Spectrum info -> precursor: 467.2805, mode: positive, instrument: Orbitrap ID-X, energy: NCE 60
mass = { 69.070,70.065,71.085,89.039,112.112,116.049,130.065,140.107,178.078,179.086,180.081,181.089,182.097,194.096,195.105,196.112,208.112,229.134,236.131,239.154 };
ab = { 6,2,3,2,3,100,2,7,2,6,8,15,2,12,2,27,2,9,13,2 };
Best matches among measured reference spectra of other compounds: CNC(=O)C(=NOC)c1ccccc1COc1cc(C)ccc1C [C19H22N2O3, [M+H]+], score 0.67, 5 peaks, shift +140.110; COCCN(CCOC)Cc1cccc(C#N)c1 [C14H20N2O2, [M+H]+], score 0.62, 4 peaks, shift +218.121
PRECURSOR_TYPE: [M+H]+
Formulas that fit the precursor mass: C30H34N4O (-0.1 ppm), C30H42S2 (+0.9 ppm), C21H39F5O5 (+3.1 ppm), C24H44F2O2S2 (-4.0 ppm), C24H36F2N4O3 (-5.0 ppm); 50 CHNOPSFCl formulas within 5 ppm
Which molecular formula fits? C30H34N4O
Give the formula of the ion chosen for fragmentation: C30H35N4O+
Which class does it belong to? Diazinanes / Piperazines
Which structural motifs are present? amide; tertiary amine; aniline nitrogen; nitrile; benzene ring; piperazine
Tentative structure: N#Cc1ccc(CNC(=O)CCCCCN2CCN(c3ccccc3-c3ccccc3)CC2)cc1
